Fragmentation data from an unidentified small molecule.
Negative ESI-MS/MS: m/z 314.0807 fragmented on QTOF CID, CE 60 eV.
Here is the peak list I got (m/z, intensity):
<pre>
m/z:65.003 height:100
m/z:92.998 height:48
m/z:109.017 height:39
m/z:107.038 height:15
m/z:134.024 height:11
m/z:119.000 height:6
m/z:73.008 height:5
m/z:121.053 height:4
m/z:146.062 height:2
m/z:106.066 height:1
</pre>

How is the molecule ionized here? [M-H]-
Determine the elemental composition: C14H18ClNO5
Structure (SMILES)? CCOC1CC(NC(=O)c2ccc(Cl)o2)(C(=O)O)C1(C)C
